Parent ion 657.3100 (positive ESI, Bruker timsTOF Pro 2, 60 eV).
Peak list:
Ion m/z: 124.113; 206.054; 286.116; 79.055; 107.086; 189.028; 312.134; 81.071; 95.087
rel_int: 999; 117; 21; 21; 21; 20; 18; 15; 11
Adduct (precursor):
[2M+H]+
Monoisotopic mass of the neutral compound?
328.1511
Which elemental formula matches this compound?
C15H19F3N4O
Interpreted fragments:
206.054 C7H7F3N3O+, 124.113 C8H14N+
Molecular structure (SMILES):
Cc1cc(C(F)(F)F)nc(C(=O)NC2CCC3(CC2)CC3N)n1
